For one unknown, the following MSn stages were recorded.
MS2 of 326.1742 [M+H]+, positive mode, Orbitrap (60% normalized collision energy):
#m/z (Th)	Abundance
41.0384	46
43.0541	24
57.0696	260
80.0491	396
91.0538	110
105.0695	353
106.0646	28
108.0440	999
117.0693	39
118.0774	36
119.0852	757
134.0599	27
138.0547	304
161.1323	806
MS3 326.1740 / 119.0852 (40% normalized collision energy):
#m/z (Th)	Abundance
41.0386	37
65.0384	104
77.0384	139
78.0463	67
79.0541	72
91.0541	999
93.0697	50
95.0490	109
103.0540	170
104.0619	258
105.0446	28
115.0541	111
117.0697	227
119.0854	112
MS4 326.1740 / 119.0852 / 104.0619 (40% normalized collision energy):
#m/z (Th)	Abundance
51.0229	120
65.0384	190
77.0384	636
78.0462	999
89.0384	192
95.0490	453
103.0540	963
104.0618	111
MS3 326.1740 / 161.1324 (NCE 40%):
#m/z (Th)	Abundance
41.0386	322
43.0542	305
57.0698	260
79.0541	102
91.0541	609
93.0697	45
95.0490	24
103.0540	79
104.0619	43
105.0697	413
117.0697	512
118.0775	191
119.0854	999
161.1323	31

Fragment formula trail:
C20H24NO3+, minus C11H13NO3 gives C9H11+, minus CH3 gives C8H8+
C20H24NO3+, minus C8H7NO3 gives C12H17+
Q: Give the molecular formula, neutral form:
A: C20H23NO3
Q: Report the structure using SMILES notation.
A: CC(C)Cc1ccc(C(C)C(=O)Nc2ccc3c(c2)OCO3)cc1
